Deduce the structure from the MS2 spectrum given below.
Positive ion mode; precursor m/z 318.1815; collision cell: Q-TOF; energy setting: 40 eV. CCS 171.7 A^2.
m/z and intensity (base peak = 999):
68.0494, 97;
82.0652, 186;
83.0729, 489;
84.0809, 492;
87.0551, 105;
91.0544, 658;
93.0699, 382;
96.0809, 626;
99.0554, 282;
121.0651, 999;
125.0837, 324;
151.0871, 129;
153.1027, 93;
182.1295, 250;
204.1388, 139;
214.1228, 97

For [M+H]+ the neutral molecule weighs 318.1815 - 1.0073 = 317.1742.
Mass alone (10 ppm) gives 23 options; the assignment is C17H23N3O3, error +0.9 ppm, RDBE 8.
Can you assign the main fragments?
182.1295 C9H16N3O+, loss of C8H8O2
125.0837 C7H11NO+, loss of C10H13N2O2
121.0651 C8H9O+, loss of C9H15N3O2
99.0554 C4H7N2O+, loss of C13H17NO2
96.0809 C6H10N+, loss of C11H14N2O3
93.0699 C7H9+, loss of C10H15N3O3
91.0544 C7H7+, loss of C10H17N3O3
84.0809 C5H10N+, loss of C12H14N2O3; tetrahydropyridinium (piperidine type)
83.0729 C5H9N+, loss of C12H15N2O3
Suggested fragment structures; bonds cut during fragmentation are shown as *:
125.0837 *CC(=O)N1CCCC(*)C1
121.0651 *COc1ccc(C)cc1
99.0554 *C(*)N1CCNC1=O
93.0699 *c1ccc(C)cc1
Pretty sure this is 1-{1-[2-(4-methylphenoxy)acetyl]piperidin-3-yl}imidazolidin-2-one, C17H23N3O3, SMILES c1cc(C)ccc1OCC(=O)N1CCCC(N2CCNC2=O)C1.
